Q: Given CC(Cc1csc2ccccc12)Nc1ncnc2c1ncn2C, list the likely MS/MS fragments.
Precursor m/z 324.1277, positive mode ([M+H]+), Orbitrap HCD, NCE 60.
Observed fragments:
mass/charge | 44.0495 | 97.0105 | 108.0555 | 131.0853 | 133.0509 | 134.0184 | 135.0263 | 135.0665 | 141.0697 | 142.0777 | 147.0262 | 149.0821 | 150.0774 | 160.0340 | 175.0578 | 176.0931
relative abundance | 87 | 31 | 54 | 22 | 85 | 85 | 32 | 100 | 45 | 244 | 857 | 142 | 453 | 66 | 240 | 999
